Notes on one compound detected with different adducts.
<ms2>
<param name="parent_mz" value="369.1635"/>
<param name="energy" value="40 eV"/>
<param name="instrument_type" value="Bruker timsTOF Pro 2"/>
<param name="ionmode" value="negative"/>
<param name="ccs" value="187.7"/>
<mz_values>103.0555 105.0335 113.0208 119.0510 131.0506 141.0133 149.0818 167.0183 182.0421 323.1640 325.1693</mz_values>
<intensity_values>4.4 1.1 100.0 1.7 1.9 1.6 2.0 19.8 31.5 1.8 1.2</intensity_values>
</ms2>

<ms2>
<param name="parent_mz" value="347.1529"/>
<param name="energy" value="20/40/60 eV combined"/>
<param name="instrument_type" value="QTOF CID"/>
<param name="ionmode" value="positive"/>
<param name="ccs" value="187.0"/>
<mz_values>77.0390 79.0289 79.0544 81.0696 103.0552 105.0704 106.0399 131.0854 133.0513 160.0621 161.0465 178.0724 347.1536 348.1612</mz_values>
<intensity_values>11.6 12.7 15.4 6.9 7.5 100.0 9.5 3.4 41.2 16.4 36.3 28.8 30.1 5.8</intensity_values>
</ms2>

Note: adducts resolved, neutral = 324.1653 from 369.1635 as [M+HCOO]-; 324.1637 from 347.1529 as [M+Na]+.
Formula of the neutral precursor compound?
C17H22F2N2O2
Which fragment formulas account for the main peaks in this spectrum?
from the [M+HCOO]- precursor, 182.0421 C9H6F2NO-; 113.0208 C6H3F2-; 103.0555 C8H7-
SMILES:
CC(NC(=O)NC1C2CCOC2C1(C)C)c1ccc(F)c(F)c1
